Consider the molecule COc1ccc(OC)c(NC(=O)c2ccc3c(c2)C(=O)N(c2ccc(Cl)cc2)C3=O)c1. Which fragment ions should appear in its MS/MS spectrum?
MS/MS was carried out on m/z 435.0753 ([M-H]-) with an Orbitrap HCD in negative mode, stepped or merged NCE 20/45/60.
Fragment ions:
**large (over 30%)** 256.017 [C14H7ClNO2-] 274.028 405.030 [C21H10ClN2O5-] 435.075 [C23H16ClN2O5-]
**medium (5 to 30%)** 149.012 164.035 [C8H6NO3-] 227.015 230.038 [C13H9ClNO-]
